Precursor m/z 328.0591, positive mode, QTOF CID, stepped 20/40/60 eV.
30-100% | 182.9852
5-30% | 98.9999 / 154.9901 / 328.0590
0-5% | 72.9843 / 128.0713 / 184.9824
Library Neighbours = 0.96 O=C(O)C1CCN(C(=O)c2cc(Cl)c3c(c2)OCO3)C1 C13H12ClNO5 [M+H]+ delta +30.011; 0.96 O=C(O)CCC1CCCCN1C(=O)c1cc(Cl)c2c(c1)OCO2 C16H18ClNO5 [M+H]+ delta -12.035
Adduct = [M+H]+
Candidate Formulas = C13H6FN7O3 (+0.6 ppm), C14H14ClNO6 (+2.6 ppm), C8H15ClN5O5P (+5.8 ppm), C11H5F4N7O (+8.1 ppm); 85 CHNOPSFCl formulas within 10 ppm
Formula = C14H14ClNO6
Smiles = O=C(O)CC1CN(C(=O)c2cc(Cl)c3c(c2)OCO3)CCO1
Name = 2-[4-(7-chloro-1,3-dioxaindane-5-carbonyl)morpholin-2-yl]acetic acid
